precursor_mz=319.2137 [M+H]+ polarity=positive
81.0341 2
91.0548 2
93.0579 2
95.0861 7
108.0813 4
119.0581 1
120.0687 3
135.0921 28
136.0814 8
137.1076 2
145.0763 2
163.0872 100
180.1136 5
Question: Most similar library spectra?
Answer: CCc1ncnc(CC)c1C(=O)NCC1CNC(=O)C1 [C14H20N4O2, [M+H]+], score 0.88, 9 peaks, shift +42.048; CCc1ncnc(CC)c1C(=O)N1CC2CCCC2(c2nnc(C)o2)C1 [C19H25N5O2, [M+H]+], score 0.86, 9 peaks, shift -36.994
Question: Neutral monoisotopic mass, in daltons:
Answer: 318.2056
Question: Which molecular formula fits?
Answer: C17H26N4O2
Question: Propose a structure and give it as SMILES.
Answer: CCc1ncnc(CC)c1C(=O)NCC1CCC(C(N)=O)CC1
Question: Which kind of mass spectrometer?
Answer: Bruker timsTOF Pro 2
Question: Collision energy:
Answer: 40 eV
